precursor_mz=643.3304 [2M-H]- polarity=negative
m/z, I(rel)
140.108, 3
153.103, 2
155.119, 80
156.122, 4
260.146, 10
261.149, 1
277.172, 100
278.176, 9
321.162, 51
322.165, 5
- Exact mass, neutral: 322.1693
- What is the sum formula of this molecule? C17H23FN2O3
- Product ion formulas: 321.162 C17H22FN2O3-; 277.172 C16H22FN2O-; 260.146 C16H19FNO-; 155.119 C8H15N2O-; 140.108 C8H14NO-
- Enter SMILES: CCC(CC)(C(=O)O)C(=O)N1CC(N)C(c2cccc(F)c2)C1
- Instrument: Bruker timsTOF Pro 2
- CE: 20/40/60 eV combined
- CCS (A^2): 248.0
